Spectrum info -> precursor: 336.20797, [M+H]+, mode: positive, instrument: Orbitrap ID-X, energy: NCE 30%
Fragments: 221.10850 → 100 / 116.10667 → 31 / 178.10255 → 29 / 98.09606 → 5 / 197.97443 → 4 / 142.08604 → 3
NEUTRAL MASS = 335.2009
PRECURSOR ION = C18H27FN3O2+
FRAGMENTS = 221.10850 C12H14FN2O+; 178.10255 C11H13FN+; 116.10667 C6H14NO+; 98.09606 C6H12N+
FORMULA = C18H26FN3O2
RDBE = 7
GROUPS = alcohol; aniline nitrogen; urea; benzene ring; piperidine; pyrrolidine; aryl fluoride
SMILES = CC(O)C1CCN(C(=O)NC2CCCN(c3ccccc3F)C2)C1
